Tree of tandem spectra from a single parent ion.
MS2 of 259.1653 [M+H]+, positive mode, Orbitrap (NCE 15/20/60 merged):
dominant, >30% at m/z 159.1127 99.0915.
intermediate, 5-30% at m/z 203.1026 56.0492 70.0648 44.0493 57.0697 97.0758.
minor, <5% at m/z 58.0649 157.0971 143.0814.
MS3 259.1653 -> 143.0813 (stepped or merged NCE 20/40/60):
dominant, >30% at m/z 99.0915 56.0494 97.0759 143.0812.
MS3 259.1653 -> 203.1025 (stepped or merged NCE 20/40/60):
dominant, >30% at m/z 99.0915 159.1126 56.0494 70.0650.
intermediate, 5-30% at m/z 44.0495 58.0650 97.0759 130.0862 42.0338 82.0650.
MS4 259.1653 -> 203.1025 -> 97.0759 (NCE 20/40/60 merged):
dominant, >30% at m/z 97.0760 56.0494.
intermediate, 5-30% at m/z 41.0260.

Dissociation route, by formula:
C12H23N2O4+ -(C6H12O2)-> C6H11N2O2+
C12H23N2O4+ -(C4H8)-> C8H15N2O4+ -(C3H6O4)-> C5H9N2+
FORMULA	C12H22N2O4
SMILES	COC(=O)C1CN(C(=O)OC(C)(C)C)C(C)CN1
